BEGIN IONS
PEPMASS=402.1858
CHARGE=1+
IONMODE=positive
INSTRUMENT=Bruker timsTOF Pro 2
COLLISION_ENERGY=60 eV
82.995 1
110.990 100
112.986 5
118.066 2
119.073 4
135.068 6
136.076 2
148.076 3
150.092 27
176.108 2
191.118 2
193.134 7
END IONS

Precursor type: [M+H]+. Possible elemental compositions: C21H27N3O3S (+3.0 ppm), C13H23F4N7O3 (-3.3 ppm), C21H27F4NS (-3.8 ppm), C15H27ClF3N5O2 (-5.0 ppm); 96 CHNOPSFCl formulas within 10 ppm. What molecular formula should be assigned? C21H27N3O3S. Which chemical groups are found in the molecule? amide; methoxy; aniline nitrogen; benzene ring; piperazine; thiophene. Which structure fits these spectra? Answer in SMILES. COc1cccc(N2CCN(C(=O)C(NC(=O)c3cccs3)C(C)C)CC2)c1.
